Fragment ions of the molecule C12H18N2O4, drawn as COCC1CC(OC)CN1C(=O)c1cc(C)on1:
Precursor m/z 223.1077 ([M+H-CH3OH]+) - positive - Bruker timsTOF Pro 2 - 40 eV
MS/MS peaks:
mz,intensity
110.0238,100
147.0565,21
174.0768,29
